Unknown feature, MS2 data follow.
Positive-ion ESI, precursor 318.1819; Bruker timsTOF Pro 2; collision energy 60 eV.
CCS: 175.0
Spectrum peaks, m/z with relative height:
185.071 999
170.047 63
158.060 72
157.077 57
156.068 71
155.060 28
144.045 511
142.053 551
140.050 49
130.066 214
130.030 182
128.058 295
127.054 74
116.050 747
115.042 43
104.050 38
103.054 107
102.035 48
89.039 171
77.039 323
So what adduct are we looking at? [M+H]+. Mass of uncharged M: 317.1739. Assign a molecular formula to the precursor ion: C17H24N3O3+. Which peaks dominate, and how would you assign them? 185.071 C11H9N2O+; 170.047 C10H6N2O+; 157.077 C10H9N2+; 156.068 C10H8N2+; 142.053 C9H6N2+; 140.050 C10H6N+; 104.050 C7H6N+; 77.039 C6H5+. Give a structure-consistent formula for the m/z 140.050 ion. C10H6N+. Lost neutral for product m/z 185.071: C6H15NO2. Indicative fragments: 77.039 = phenyl. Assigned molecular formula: C17H23N3O3. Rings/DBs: 8. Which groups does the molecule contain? amide; alcohol; benzene ring; pyrazole. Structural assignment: CN(CC(C)(CO)CO)C(=O)c1cn(C)nc1-c1ccccc1.
